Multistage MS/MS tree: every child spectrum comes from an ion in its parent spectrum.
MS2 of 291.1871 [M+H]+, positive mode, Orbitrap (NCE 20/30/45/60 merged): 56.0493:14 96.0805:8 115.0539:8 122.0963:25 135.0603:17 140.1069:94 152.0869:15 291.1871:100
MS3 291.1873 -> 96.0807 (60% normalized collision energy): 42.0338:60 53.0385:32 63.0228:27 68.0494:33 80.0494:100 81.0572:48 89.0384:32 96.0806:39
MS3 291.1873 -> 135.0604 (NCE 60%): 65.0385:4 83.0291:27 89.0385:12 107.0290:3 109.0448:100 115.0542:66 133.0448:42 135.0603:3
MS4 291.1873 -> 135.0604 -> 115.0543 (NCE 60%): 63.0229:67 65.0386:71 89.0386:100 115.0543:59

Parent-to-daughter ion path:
C17H24FN2O+ -(C11H14FNO)-> C6H10N+
C17H24FN2O+ -(C8H16N2O)-> C9H8F+ -(FH)-> C9H7+
Proposed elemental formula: C17H23FN2O
Any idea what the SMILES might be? Fc1cccc(C2CC2NC(=O)CCC2CCNCC2)c1
